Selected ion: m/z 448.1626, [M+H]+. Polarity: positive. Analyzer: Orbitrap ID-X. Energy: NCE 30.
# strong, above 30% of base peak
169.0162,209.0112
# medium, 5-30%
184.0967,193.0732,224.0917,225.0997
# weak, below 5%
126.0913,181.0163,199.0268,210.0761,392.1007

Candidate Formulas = C20H22FN5O6 (-0.2 ppm), C12H26FN7O8S (+1.3 ppm), C22H26ClN3O5 (-1.7 ppm), C13H25ClF3N9OS (+2.2 ppm); 101 CHNOPSFCl formulas within 5 ppm
Formula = C22H26ClN3O5
Groups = amide, methoxy, benzene ring, pyrazole, aryl chloride
Smiles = COc1cc(NC(=O)Cn2c3ccc(Cl)cc3c(=O)n2C(C)(C)C)cc(OC)c1OC
